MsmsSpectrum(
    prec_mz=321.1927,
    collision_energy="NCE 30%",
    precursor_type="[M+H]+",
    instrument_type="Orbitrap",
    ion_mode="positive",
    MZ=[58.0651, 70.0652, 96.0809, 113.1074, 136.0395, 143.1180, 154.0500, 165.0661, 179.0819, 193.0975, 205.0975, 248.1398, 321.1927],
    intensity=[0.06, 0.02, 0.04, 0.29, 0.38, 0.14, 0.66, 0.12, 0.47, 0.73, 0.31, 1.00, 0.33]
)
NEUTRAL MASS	320.1848
PRECURSOR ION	C16H25N4O3+
FRAGMENTS	248.1398 C13H18N3O2+; 205.0975 C11H13N2O2+; 193.0975 C10H13N2O2+; 179.0819 C9H11N2O2+; 165.0661 C8H9N2O2+; 143.1180 C7H15N2O+; 136.0395 C7H6NO2+; 113.1074 C6H13N2+
FORMULA	C16H24N4O3
RDBE	7
GROUPS	amide, tertiary amine, pyridine
SMILES	CCNC(=O)CN1CCCN(C(=O)c2cccn(C)c2=O)CC1
